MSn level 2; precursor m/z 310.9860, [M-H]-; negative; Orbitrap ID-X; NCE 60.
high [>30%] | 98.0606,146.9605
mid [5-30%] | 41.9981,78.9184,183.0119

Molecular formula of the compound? C12H13BrN2OS.
